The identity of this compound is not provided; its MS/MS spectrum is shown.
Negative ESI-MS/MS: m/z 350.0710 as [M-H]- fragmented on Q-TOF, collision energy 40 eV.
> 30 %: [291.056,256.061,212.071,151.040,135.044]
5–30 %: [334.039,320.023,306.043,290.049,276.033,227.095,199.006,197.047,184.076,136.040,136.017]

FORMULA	C16H17NO6S
SMILES	c1c(OC)c(OC)cc(C)c1S(=O)(=O)Nc1ccc(C(=O)O)cc1
